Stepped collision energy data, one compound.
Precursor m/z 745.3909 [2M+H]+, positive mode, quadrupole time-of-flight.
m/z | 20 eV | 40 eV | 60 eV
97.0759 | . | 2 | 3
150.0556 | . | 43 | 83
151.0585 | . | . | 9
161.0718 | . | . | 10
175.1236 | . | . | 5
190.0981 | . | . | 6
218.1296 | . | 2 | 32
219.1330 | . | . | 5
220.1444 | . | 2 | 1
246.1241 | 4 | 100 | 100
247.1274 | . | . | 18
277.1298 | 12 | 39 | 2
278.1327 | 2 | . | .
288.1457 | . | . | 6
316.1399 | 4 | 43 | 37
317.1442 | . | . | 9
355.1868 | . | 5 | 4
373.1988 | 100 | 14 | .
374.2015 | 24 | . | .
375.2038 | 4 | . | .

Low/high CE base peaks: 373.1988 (C18H25N6O3+) / 246.1241 (C13H16N3O2+).
{"fragments": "373.1988 C18H25N6O3+; 316.1399 C15H18N5O3+; 277.1298 C13H17N4O3+; 246.1241 C13H16N3O2+; 218.1296 C12H16N3O+; 161.0718 C9H9N2O+; 150.0556 C8H8NO2+", "formula": "C18H24N6O3", "smiles": "CCc1nnc(CNC(=O)C2CC(=O)N(C3CC3)C2c2cnn(C)c2C)o1"}
